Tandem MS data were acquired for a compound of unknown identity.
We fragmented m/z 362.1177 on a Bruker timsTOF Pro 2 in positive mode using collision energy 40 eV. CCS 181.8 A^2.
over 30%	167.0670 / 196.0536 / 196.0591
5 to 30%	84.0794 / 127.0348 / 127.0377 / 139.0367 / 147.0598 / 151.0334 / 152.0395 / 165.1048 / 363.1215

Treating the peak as [M+Na]+ leaves a neutral of 362.1177 - 22.9892 = 339.1285 Da.
Taking C17H19F2NO4 from the 54 candidates at 10 ppm (+0.8 ppm error, RDBE 8).
Top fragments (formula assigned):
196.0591 C7H11NNaO4+, loss of C10H8F2
196.0536 C11H8FNNa+, loss of C6H11FO4
167.0670 C10H9F2+, loss of C7H10NNaO4
139.0367 C5H8NaO3+, loss of C12H11F2NO
127.0377 C4H8NaO3+, loss of C13H11F2NO
127.0348 C7H5F2+, loss of C10H14NNaO4
84.0794 C5H10N+, loss of C12H9F2NaO4
Pretty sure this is CC1CC(C(=O)NC2(c3ccc(F)cc3F)CCC2)OC1C(=O)O - formula checks out as C17H19F2NO4.
